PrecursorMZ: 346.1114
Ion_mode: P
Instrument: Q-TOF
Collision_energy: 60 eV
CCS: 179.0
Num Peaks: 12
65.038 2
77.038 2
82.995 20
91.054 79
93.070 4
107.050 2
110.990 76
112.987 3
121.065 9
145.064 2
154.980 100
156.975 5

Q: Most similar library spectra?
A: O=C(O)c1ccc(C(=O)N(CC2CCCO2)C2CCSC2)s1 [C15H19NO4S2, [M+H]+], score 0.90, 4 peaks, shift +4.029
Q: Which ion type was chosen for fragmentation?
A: [M+H]+
Q: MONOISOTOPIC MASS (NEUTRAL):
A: 345.1035
Q: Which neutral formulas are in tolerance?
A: C18H19NO4S (+1.9 ppm), C9H20ClN5O7 (-2.9 ppm), C13H26Cl2NO3P (+4.0 ppm); 75 CHNOPSFCl formulas within 10 ppm
Q: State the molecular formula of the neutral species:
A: C18H19NO4S
Q: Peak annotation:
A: 154.980 C6H3O3S+; 121.065 C8H9O+; 110.990 C5H3OS+; 91.054 C7H7+; 82.995 C4H3S+
Q: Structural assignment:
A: COc1ccccc1CC1CCCN1C(=O)c1ccc(C(=O)O)s1
Q: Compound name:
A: 5-{2-[(2-methoxyphenyl)methyl]pyrrolidine-1-carbonyl}thiophene-2-carboxylic acid
